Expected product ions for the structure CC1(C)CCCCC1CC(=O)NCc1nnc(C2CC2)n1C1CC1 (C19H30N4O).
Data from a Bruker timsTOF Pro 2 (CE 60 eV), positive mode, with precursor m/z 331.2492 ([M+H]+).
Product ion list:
strong (>30%): 162.1034 150.1035 137.0833 122.0724 110.0720
medium (5-30%): 179.1303 161.0957 160.0881 147.0802 134.0721 94.0657 93.0453
Collision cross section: 189.9
